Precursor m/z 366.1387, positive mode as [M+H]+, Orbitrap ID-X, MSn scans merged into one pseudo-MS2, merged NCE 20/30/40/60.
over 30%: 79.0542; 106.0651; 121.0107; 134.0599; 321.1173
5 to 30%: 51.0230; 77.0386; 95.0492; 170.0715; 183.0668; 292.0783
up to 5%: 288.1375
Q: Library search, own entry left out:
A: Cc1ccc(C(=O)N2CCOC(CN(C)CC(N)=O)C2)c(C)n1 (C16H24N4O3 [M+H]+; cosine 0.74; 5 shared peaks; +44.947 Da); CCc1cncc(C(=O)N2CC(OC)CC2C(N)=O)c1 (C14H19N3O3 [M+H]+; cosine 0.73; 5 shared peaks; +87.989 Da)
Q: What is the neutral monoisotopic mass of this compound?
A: 365.1310
Q: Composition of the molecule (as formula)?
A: C19H19N5OS
Q: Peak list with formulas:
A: 321.1173 C18H17N4S+, 134.0599 C8H8NO+, 121.0107 C7H5S+, 106.0651 C7H8N+, 79.0542 C6H7+
Q: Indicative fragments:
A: 77.0386 = phenyl
Q: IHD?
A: 13
Q: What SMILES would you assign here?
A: CCc1c(C#N)c(SC(C(N)=O)c2ccccc2)nc(N(C)C)c1C#N
